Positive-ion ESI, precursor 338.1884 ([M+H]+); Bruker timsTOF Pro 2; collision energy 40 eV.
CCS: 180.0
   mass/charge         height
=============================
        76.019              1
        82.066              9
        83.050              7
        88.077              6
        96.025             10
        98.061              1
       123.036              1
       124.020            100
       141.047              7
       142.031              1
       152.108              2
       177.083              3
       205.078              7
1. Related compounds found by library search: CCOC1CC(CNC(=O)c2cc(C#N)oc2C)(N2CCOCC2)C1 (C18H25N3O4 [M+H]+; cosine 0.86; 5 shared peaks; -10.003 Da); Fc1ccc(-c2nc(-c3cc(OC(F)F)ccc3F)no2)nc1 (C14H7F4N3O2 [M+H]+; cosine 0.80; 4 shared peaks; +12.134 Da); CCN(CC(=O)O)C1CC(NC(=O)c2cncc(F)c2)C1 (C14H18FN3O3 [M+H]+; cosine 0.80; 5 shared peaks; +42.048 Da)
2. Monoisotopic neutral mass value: 337.1802
3. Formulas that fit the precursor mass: C17H24FN3O3 (+2.8 ppm), C15H21F2N7 (-4.5 ppm), C10H27N9S2 (-5.8 ppm), C12H27N5O4S (+8.2 ppm); 31 CHNOPSFCl formulas within 10 ppm
4. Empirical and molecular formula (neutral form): C17H24FN3O3
5. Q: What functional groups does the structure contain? amide, tertiary amine, pyridine, morpholine, aryl fluoride
6. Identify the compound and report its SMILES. O=C(NCC1(N2CCOCC2)CC(OCC)C1)c1ccncc1F
7. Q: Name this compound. N-{[3-ethoxy-1-(morpholin-4-yl)cyclobutyl]methyl}-3-fluoropyridine-4-carboxamide
